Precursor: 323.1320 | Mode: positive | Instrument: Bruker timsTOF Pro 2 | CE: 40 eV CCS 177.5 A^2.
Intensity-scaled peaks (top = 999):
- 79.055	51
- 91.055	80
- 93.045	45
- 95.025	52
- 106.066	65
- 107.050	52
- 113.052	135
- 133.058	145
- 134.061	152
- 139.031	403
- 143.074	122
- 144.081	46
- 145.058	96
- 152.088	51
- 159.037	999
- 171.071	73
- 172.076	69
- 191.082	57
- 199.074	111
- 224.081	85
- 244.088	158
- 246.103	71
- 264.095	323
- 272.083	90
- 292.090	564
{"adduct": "[M+H]+", "neutral_mass": "322.1241", "precursor_ion": "C15H17F2N4O2+", "fragments": "292.090 C14H12F2N3O2+, 272.083 C14H11FN3O2+, 264.095 C13H12F2N3O+, 246.103 C13H13FN3O+, 244.088 C13H11FN3O+, 224.081 C13H10N3O+, 159.037 C6H5F2N2O+, 133.058 C5H7F2N2+", "neutral_losses": "CH5N (methylamine) to 292.090", "formula": "C15H16F2N4O2", "rdbe": "9", "groups": "amide, benzene ring, pyrazole", "smiles": "CNC(=O)c1ccc(C)c(NC(=O)c2ccnn2CC(F)F)c1", "name": "1-(2,2-difluoroethyl)-N-[2-methyl-5-(methylcarbamoyl)phenyl]-1H-pyrazole-5-carboxamide"}
